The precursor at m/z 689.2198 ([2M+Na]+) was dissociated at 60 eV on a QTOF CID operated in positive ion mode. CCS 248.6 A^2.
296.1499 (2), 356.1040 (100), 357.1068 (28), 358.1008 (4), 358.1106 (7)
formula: C16H19N3O3S
fragments: 356.1040 C16H19N3NaO3S+
smiles: CNS(=O)(=O)c1ccc(C)c(NC(=O)c2cccn2C2CC2)c1
